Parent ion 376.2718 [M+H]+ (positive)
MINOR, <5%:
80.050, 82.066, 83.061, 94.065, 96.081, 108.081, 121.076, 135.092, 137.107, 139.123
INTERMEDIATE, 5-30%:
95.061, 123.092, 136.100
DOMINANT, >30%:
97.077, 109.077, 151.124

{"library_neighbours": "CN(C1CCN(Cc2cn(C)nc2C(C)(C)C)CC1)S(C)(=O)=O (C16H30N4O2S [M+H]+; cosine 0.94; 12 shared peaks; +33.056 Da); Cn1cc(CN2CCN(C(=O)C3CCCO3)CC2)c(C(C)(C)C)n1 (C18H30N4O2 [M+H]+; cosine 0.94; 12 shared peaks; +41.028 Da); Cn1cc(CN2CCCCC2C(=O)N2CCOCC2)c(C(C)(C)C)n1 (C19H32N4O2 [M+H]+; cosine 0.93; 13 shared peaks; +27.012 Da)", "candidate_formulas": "C20H33N5O2 (+2.9 ppm), C15H34ClN9 (+5.2 ppm), C17H37N5O2S (-6.1 ppm); 14 CHNOPSFCl formulas within 10 ppm", "formula": "C20H33N5O2", "fragments": "151.124 C9H15N2+; 137.107 C8H13N2+; 136.100 C8H12N2+; 123.092 C7H11N2+; 121.076 C7H9N2+; 109.077 C6H9N2+; 97.077 C5H9N2+; 95.061 C5H7N2+", "groups": "secondary amine; pyrazole", "smiles": "CC(C)c1noc(C(NCc2cn(C)nc2C(C)(C)C)C2CCOCC2)n1", "instrument": "Bruker timsTOF Pro 2", "collision_energy": "60 eV", "ccs": "195.0"}
